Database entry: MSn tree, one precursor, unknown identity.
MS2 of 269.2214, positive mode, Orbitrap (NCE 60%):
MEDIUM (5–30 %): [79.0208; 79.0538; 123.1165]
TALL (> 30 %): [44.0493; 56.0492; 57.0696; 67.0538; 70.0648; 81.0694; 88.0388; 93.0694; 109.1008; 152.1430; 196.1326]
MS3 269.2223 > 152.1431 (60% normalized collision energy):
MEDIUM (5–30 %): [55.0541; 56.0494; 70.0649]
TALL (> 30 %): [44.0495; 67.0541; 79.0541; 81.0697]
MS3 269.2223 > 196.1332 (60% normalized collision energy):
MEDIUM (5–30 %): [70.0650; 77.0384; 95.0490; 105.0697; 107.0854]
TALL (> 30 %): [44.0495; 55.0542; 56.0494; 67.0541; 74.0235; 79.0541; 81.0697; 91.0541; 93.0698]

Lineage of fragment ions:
C15H29N2O2+ -(C5H11NO2)-> C10H18N+
C15H29N2O2+ -(C4H11N)-> C11H18NO2+
Adduct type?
[M+H]+
What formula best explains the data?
C15H28N2O2
Structure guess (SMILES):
C12(CCCCC1N)CCN(C(=O)OC(C)(C)C)CC2
